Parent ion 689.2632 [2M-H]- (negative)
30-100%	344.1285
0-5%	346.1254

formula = C17H20ClN5O
fragments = 344.1285 C17H19ClN5O-
instrument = Bruker timsTOF Pro 2
collision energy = 40 eV
ccs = 270.4
